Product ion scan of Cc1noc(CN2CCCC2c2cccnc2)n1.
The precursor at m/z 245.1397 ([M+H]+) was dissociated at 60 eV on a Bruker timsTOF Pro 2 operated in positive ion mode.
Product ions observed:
80.0503:37[C5H6N+] 82.0659:9[C5H8N+] 90.0470:11[C7H6+] 92.0501:8[C6H6N+] 103.0547:9[C8H7+] 117.0578:100[C8H7N+] 130.0657:66[C9H8N+] 132.0810:8[C9H10N+]
CCS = 154.4
